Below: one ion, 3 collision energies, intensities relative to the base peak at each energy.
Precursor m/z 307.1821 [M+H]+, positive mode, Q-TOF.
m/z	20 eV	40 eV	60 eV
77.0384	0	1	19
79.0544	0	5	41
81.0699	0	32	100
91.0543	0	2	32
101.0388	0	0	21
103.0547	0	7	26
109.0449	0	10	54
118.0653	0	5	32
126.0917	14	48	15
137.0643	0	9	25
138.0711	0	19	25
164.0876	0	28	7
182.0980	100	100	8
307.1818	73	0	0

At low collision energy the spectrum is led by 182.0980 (C10H13FNO+); at high energy, 81.0699 (C6H9+) takes over.
1. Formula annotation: C17H23FN2O2
2. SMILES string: NC1CCCC(C(=O)N2CCOC(c3ccccc3F)C2)C1
